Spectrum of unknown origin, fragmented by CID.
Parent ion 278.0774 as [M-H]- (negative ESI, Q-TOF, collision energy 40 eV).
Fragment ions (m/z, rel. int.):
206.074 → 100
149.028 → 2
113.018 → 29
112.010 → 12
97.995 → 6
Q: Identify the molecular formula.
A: C13H14FN3OS
Q: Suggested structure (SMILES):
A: Cc1csc(NC(=O)CN(C)c2ccc(F)cc2)n1
